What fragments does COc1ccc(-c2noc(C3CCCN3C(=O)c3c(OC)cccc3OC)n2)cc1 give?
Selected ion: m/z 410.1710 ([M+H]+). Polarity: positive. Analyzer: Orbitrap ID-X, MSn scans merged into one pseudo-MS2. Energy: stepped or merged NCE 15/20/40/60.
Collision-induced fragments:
51.0229 107 C4H3+
77.0385 98 C6H5+
79.0177 205 C5H3O+
92.0256 65 C6H4O+
95.0490 66 C6H7O+
107.0127 164
122.0361 303 C7H6O2+
137.0596 118 C8H9O2+
155.0700 220
165.0545 999 C9H9O3+
234.1123 356 C13H16NO3+
262.1072 101
